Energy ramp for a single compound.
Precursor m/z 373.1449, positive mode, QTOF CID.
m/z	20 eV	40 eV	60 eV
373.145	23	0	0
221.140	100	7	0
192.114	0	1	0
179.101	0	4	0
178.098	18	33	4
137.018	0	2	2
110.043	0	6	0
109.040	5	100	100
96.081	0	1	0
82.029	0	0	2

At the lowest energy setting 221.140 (C11H17N4O+) is the base peak; at the highest, 109.040 (C5H5N2O+) is.
The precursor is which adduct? [M+H]+
What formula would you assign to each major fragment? 221.140 C11H17N4O+; 178.098 C9H12N3O+; 109.040 C5H5N2O+
Neutral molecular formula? C17H20N6O2S
Which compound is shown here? 1-methyl-N-(1-{[3-(thiophen-3-yl)-1,2,4-oxadiazol-5-yl]methyl}piperidin-4-yl)-1H-pyrazole-4-carboxamide
Suggested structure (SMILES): Cn1cc(C(=O)NC2CCN(Cc3nc(-c4ccsc4)no3)CC2)cn1
